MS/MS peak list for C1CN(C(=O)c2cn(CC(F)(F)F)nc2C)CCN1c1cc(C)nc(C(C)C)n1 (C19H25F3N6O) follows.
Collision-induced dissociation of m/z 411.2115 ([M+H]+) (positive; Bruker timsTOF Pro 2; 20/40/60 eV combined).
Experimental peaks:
strong (>30%): 191.0435 411.2123
medium (5-30%): 178.1343 221.1766 260.1010
Ion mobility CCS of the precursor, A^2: 198.3
